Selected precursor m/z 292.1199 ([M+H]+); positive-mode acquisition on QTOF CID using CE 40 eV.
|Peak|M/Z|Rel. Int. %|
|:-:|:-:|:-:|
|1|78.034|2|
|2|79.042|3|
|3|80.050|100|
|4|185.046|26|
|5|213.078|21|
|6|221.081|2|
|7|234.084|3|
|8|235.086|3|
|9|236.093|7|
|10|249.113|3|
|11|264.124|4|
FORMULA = C16H13N5O
SMILES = CCn1c(NC(=O)c2ccncc2)nc2cc(C#N)ccc21
